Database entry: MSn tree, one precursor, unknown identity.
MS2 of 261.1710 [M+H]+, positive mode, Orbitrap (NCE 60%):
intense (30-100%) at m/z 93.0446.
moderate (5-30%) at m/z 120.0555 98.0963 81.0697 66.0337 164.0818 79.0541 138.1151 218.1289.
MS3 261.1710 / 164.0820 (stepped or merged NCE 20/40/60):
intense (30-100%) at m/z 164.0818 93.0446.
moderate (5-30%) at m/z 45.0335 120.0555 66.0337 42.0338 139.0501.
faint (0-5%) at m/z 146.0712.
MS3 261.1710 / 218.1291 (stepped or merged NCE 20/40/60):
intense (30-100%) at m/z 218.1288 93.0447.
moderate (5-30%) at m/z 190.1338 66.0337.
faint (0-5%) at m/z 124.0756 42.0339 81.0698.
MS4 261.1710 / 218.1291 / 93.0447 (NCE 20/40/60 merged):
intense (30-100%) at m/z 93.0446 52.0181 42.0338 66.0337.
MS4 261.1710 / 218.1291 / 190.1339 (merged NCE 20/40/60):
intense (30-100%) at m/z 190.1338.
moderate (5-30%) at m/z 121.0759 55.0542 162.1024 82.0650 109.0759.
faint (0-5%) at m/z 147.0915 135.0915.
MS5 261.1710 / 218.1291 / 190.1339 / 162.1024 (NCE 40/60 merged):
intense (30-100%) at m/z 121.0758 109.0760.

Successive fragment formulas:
C14H21N4O+, minus C6H11N gives C8H10N3O+
C14H21N4O+, minus C2H5N gives C12H16N3O+, minus C7H11NO gives C5H5N2+
C14H21N4O+, minus C2H5N gives C12H16N3O+, minus CO gives C11H16N3+, minus C2H4 gives C9H12N3+
Formula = C14H20N4O
Smiles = Cc1nccc(C(=O)N2CCN3CCCCC3C2)n1
